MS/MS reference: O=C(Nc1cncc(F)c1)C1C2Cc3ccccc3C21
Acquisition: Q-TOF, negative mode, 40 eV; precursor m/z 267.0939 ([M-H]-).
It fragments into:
[111.0367,1.00] <C5H4FN2->
[129.0710,0.45] <C10H9->
[127.0556,0.07] <C10H7->
[128.0636,0.07] <C10H8->
[137.0153,0.06] <C6H2FN2O->
[265.0789,0.05]
[155.0502,0.03] <C11H7O->
[91.0297,0.03] <C5H3N2->
[267.0926,0.02] <C16H12FN2O->
